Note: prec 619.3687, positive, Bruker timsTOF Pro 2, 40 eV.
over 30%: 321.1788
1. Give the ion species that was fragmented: [2M+Na]+
2. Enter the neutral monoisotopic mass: 298.1893
3. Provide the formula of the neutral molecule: C15H26N2O4
4. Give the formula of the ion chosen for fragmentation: C30H52N4NaO8+
